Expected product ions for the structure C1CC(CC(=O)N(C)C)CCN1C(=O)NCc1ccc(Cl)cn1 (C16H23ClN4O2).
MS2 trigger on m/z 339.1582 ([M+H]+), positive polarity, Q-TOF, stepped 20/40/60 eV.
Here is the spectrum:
171.150(100); 126.092(66); 126.011(64); 169.017(38); 72.045(24); 82.065(22); 154.123(14); 197.129(12); 90.034(7); 99.000(4); 83.049(3); 339.158(2); 91.042(2)
